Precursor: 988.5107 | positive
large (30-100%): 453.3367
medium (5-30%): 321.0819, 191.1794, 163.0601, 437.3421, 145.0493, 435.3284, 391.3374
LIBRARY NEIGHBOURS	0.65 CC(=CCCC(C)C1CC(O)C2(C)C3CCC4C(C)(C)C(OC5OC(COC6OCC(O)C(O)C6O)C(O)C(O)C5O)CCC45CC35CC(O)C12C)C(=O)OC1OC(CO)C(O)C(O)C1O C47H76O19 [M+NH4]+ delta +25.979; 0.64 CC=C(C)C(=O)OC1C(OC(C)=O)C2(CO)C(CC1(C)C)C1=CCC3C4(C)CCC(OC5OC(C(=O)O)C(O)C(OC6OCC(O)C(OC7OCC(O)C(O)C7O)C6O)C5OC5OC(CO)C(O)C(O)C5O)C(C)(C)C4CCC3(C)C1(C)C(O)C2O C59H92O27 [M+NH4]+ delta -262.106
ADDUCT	[M+NH4]+
FORMULA	C48H74O20
FRAGMENTS	321.0819 C12H17O10+; 163.0601 C6H11O5+; 145.0493 C6H9O4+
CLASS	Lipids and lipid-like molecules > Prenol lipids > Terpene glycosides
GROUPS	carboxylic acid; alcohol; glycoside
SMILES	CC1(C)CC2C3=CCC4C5(C)CCC(OC6OC(C(=O)O)C(O)C(O)C6OC6OC(CO)C(O)C(O)C6O)C(C)(C)C5CCC4(C)C3(C)C=CC2(C(=O)O)CC1OC1OC(CO)C(O)C(O)C1O
INSTRUMENT	Orbitrap ID-X
COLLISION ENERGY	15% (normalized)
